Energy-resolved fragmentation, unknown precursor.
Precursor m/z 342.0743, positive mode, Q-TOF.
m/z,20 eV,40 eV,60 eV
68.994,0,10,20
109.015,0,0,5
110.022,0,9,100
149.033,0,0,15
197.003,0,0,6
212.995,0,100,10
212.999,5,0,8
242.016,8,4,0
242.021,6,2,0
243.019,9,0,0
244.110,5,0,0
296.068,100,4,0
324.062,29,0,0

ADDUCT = [M+H]+
FRAGMENTS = 324.062 C11H13F3N3O3S+, 296.068 C10H13F3N3O2S+, 212.995 C5H4F3N2O2S+, 149.033 C5H4F3N2+, 68.994 CF3+
FORMULA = C11H14F3N3O4S
SMILES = Cn1ncc(S(=O)(=O)N2CCCC(C(=O)O)C2)c1C(F)(F)F
